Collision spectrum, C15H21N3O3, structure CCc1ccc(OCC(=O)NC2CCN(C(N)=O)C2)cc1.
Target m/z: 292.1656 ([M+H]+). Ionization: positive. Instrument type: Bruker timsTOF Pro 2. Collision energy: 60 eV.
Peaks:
BIG PEAKS, over 30%: [105.0703 [C8H9+], 91.0546 [C7H7+], 84.0445 [C4H6NO+]]
MID-SIZE PEAKS, 5 to 30%: [135.0807 [C9H11O+], 107.0493 [C7H7O+], 103.0546 [C8H7+], 79.0543 [C6H7+], 77.0384 [C6H5+]]
CCS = 173.9
